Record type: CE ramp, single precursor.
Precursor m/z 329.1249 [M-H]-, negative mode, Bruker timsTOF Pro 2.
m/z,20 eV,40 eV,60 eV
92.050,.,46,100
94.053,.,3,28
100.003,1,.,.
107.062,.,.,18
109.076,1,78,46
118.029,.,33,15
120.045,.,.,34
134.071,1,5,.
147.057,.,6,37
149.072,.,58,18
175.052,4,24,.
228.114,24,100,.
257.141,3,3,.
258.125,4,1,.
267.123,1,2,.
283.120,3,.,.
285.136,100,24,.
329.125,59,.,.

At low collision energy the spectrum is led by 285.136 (C15H17N4O2-); at high energy, 92.050 (C6H6N-) takes over.
Assigned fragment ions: 285.136 C15H17N4O2-; 228.114 C13H14N3O-; 175.052 C9H7N2O2-; 149.072 C8H9N2O-; 147.057 C8H7N2O-; 120.045 C7H6NO-; 118.029 C7H4NO-; 109.076 C6H9N2-. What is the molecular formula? C16H18N4O4. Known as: 2-{[4-(1,3,5-trimethyl-1H-pyrazole-4-amido)phenyl]formamido}acetic acid. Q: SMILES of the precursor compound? c1cc(C(=O)NCC(=O)O)ccc1NC(=O)c1c(C)nn(C)c1C.
